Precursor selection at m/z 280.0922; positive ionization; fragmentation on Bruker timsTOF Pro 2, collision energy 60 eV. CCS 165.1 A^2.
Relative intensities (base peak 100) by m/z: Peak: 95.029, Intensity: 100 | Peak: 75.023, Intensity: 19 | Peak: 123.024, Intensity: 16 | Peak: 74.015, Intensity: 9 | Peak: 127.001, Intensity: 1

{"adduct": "[M+H]+", "neutral_mass": "279.0842", "precursor_ion": "C13H15FN3OS+", "fragments": "123.024 C7H4FO+; 95.029 C6H4F+; 75.023 C6H3+", "formula": "C13H14FN3OS", "rdbe": "8", "groups": "amide, benzene ring, aryl fluoride", "name": "N-(3-tert-butyl-1,2,4-thiadiazol-5-yl)-3-fluorobenzamide", "smiles": "CC(C)(C)c1nsc(NC(=O)c2cccc(F)c2)n1"}
